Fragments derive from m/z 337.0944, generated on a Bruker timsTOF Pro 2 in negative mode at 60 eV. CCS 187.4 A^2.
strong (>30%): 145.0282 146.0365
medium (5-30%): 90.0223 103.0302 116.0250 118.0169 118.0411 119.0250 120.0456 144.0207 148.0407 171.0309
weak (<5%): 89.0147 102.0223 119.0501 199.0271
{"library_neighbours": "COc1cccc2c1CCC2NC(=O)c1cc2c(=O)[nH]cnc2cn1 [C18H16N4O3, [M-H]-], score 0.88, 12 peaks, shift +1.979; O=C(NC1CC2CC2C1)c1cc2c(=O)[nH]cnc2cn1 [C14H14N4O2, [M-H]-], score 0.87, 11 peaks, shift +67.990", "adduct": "[M-H]-", "formula": "C17H14N4O4", "fragments": "171.0309 C8H3N4O-, 148.0407 C8H6NO2-, 146.0365 C7H4N3O-, 145.0282 C9H5O2-, 144.0207 C7H2N3O-, 120.0456 C7H6NO-, 118.0411 C6H4N3-, 116.0250 C6H2N3-", "smiles": "CC(NC(=O)c1cc2c(=O)[nH]cnc2cn1)c1ccc2c(c1)OCO2"}
